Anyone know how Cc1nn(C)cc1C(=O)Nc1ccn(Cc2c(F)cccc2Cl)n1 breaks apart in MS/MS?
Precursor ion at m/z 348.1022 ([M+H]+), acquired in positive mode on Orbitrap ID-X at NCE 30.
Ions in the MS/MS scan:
mz,intensity,formula
97.076,999,C5H9N2+
143.006,609,C7H5ClF+
123.056,397,C6H7N2O+
330.093,358,C16H14ClFN5+
348.104,281,C16H16ClFN5O+
252.035,34,C11H8ClFN3O+
